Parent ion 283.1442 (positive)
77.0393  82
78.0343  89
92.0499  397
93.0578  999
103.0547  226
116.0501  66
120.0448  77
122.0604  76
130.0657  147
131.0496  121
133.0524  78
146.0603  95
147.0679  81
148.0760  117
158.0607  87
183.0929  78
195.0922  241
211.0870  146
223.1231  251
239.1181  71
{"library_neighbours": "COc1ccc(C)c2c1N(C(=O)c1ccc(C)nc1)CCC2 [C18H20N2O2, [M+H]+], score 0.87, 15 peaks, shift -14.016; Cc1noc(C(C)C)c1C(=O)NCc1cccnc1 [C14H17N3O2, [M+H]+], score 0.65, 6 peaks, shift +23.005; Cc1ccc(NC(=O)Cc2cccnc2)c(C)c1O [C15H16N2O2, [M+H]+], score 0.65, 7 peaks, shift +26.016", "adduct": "[M+H]+", "formula": "C17H18N2O2", "fragments": "223.1231 C15H15N2+; 93.0578 C6H7N+; 92.0499 C6H6N+", "smiles": "COc1cccc2c1N(C(=O)c1ccc(C)nc1)CCC2", "name": "8-methoxy-1-(6-methylpyridine-3-carbonyl)-1,2,3,4-tetrahydroquinoline", "instrument": "Bruker timsTOF Pro 2", "collision_energy": "60 eV", "ccs": "165.3"}
